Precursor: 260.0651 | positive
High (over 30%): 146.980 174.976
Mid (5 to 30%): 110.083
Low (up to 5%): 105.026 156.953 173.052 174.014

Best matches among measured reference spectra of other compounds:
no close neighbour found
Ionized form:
[M+H-H2O]+
Which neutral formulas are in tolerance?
C12H14ClF2NO2 (+1.0 ppm), C5H14ClF2N7S (-1.5 ppm), C15H16ClNS (-2.9 ppm), C9H15ClF3NO3 (-3.1 ppm), C8H7F4N7 (-5.5 ppm); 32 CHNOPSFCl formulas within 10 ppm
Which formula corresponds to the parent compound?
C12H14ClF2NO2
Assign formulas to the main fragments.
174.976 C7H2ClF2O+, 146.980 C6H2ClF2+
Give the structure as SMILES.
CCC(O)CCNC(=O)c1cc(F)c(Cl)cc1F
Which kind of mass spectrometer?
Bruker timsTOF Pro 2
Energy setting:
40 eV
CCS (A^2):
158.7
